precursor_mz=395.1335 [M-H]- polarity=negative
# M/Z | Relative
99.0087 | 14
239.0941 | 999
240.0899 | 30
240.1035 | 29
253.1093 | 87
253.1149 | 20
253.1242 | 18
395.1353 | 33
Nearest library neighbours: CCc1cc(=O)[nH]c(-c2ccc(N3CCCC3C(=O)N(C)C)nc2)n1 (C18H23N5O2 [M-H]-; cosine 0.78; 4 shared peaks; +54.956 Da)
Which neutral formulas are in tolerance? C18H19F3N4O3 (-0.4 ppm), C15H28F4O3S2 (-2.1 ppm), C23H24O4S (+3.1 ppm), C15H29ClF3O4P (-9.2 ppm); 152 CHNOPSFCl formulas within 10 ppm
Elemental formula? C18H19F3N4O3
Note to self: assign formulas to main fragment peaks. 253.1093 C14H13N4O-, 239.0941 C13H11N4O-
Please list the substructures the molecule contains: alcohol, benzene ring, pyrazole, pyrimidine, trifluoromethyl
Proposed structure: Cc1cc(C)cc(-n2ncc3c(=O)n(CC(O)COCC(F)(F)F)cnc32)c1
Which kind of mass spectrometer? Bruker timsTOF Pro 2
Which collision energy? 20 eV
CCS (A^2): 191.6
